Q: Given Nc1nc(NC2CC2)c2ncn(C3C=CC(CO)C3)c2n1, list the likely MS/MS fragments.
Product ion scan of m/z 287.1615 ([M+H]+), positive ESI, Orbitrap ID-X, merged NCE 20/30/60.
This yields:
# Intense (over 30%)
191.1042 [C8H11N6+]
# Moderate (5 to 30%)
58.0649 [C3H8N+]	79.0540 [C6H7+]	109.0507	134.0460 [C5H4N5+]	150.0648 [C5H6N6+]	174.0776 [C8H8N5+]	287.1625 [C14H19N6O+]
# Faint (up to 5%)
67.0540 [C5H7+]	95.0489 [C6H7O+]	149.0821	164.0931
